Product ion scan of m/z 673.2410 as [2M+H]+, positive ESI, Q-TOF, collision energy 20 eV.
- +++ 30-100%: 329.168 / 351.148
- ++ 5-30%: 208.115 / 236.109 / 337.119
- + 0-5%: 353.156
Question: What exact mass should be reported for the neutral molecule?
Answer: 336.1153
Question: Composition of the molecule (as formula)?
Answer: C16H18ClFN4O
